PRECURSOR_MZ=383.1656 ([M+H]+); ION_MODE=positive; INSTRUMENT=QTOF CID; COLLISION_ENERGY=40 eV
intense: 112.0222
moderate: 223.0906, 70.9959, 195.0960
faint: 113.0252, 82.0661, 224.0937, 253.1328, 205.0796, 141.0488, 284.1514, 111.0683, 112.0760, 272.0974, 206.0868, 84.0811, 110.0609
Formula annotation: C19H22N6OS. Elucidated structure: c1sc(C)nc1CN1CCC(C(=O)Nc2ccc(-n3nccn3)cc2)CC1.
